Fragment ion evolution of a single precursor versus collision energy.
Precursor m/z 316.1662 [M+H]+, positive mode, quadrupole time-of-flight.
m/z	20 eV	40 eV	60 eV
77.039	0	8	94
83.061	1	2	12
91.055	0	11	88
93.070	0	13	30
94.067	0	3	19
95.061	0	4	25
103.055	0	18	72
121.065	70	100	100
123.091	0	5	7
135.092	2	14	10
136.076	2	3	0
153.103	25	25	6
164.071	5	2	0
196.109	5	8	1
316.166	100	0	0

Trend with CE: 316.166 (C17H22N3O3+) dominant early, 121.065 (C8H9O+) dominant late.
- What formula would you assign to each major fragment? 153.103 C8H13N2O+; 135.092 C8H11N2+; 121.065 C8H9O+; 103.055 C8H7+; 95.061 C5H7N2+; 94.067 C6H8N+; 93.070 C7H9+; 91.055 C7H7+
- Write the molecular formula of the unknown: C17H21N3O3
- Proposed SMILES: Cn1cc(C2OCCC2C(=O)NC2CCCc3occc32)cn1
